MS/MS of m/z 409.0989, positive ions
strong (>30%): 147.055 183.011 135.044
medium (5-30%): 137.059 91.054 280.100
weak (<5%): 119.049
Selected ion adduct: [M+H]+
Which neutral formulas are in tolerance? C12H12F4N8O4 (-0.3 ppm), C19H21ClN2O4S (+1.4 ppm), C16H22ClFN2O5S (-1.4 ppm), C9H18F6N4O5S (+3.5 ppm); 114 CHNOPSFCl formulas within 5 ppm
Identify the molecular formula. C19H21ClN2O4S
Any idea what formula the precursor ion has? C19H22ClN2O4S+
Which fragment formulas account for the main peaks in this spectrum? 280.100 C14H18NO3S+, 183.011 C8H7O3S+, 91.054 C7H7+
Diagnostic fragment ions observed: 91.054 = benzyl/tropylium
double_bond_equivalents: 10
Structure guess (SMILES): O=S(=O)(c1ccc2c(c1)CCO2)N1CCC(COc2ccncc2Cl)CC1
Instrument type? Orbitrap ID-X
Collision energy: 60% (normalized)
